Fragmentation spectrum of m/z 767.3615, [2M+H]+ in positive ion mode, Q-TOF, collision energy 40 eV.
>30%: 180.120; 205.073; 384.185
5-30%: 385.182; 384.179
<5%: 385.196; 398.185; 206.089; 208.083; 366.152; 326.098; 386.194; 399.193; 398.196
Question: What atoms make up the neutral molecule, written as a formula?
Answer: C20H22FN5O2
Question: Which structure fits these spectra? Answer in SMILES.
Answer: Cn1ncc2c(=O)[nH]c(CCC(=O)N3CCC(c4ccc(F)cc4)CC3)nc21
